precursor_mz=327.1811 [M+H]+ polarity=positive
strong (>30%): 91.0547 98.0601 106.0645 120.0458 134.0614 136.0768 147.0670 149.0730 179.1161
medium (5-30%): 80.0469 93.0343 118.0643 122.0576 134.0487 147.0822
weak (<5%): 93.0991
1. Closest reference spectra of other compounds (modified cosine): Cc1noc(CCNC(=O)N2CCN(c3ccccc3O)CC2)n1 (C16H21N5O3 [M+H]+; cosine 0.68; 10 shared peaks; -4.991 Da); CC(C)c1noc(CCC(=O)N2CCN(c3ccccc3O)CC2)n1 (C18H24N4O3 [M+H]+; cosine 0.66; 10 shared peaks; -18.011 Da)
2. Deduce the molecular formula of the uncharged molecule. C18H22N4O2
3. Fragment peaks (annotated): 149.0730 C8H9N2O+; 136.0768 C8H10NO+; 134.0614 C8H8NO+; 120.0458 C7H6NO+; 118.0643 C8H8N+; 106.0645 C7H8N+; 98.0601 C5H8NO+; 91.0547 C7H7+
4. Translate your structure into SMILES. CC(NC(=O)N1CCN(c2cccc(O)c2)CC1)c1cccnc1
5. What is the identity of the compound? 4-(3-hydroxyphenyl)-N-[1-(pyridin-3-yl)ethyl]piperazine-1-carboxamide
6. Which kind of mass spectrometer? Bruker timsTOF Pro 2
7. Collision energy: 60 eV
8. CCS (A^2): 234.6
